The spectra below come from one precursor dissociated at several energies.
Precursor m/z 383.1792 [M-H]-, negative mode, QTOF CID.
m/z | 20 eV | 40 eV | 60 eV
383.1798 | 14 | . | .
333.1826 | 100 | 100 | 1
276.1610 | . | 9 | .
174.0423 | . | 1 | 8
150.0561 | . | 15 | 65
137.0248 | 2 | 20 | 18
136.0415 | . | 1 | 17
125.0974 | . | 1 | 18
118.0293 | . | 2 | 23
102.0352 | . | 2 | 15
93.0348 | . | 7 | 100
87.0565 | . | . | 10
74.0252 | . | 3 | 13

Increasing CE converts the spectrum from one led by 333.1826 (C18H25N2O4-) to one led by 93.0348 (C6H5O-).
Annotate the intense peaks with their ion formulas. 333.1826 C18H25N2O4-, 150.0561 C8H8NO2-, 125.0974 C8H13O-, 118.0293 C7H4NO-, 102.0352 C7H4N-, 93.0348 C6H5O-, 87.0565 C3H7N2O-. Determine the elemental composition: C19H26F2N2O4. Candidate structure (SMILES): CC(O)(CNC(=O)CNC(=O)c1ccccc1OC(F)F)C1CCCCC1.
